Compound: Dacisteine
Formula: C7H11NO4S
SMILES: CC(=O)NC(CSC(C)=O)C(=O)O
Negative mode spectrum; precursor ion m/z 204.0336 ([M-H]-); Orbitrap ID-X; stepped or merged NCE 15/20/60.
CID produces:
high, 30-100%: 74.991 [C2H3OS-]
mid, 5-30%: 59.013 [C2H3O2-],100.022 [C4H6NS-],144.012 [C5H6NO2S-],162.023 [C5H8NO3S-]
low, 0-5%: 84.045 [C4H6NO-],110.025 [C5H4NO2-]
